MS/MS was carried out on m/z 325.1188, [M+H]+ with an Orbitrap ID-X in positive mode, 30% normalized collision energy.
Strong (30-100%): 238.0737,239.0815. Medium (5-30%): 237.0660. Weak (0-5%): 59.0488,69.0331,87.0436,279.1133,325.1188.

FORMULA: C18H16N2O4
GROUPS: carboxylic acid; nitrile; benzene ring; pyridine
SMILES: CC(C)(Oc1cc2c(cc1-c1cncc(C#N)c1)CCO2)C(=O)O
